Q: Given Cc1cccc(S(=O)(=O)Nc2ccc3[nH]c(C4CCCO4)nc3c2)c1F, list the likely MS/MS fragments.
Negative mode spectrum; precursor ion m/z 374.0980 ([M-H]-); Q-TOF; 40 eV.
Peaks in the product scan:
strong (>30%): 109.046 219.080 245.096 260.119 290.129
medium (5-30%): 201.091 220.087 233.095 234.103 259.112 264.093 272.119 306.124 309.058 354.091 374.096
